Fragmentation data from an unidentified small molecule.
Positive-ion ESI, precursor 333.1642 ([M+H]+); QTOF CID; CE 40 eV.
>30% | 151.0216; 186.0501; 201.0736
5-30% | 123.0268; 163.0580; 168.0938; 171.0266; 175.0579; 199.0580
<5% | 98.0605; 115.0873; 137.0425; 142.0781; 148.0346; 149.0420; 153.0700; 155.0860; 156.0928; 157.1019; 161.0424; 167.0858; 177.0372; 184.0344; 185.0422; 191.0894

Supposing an [M+H]+ ion, M works out to 333.1642 - 1.0073 = 332.1569 Da.
Neutral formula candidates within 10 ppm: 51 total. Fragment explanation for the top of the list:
C12H23F3N2O5 +3.1 ppm, 64%
C18H24N2O2S +3.2 ppm, 100%
C10H20N8O5 +3.8 ppm, 85%
C8H22F2N8O2S +4.4 ppm, 63%
best_formula=C18H24N2O2S ppm_error=+3.2 rdbe=8
Observed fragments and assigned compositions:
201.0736 C13H13S+, loss of C5H12N2O2
186.0501 C12H10S+, loss of C6H15N2O2
175.0579 C11H11S+, loss of C7H14N2O2
163.0580 C10H11S+, loss of C8H14N2O2
151.0216 C8H7OS+, loss of C10H18N2O
For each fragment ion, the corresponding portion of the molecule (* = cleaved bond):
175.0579 *c1ccc(SC2CCCC2)c(*)c1
151.0216 *Sc1ccc(C)cc1C(*)=O
Record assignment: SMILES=Cc1ccc(SC2CCCC2)c(C(=O)N2CCC(C(N)=O)C2)c1; formula=C18H24N2O2S
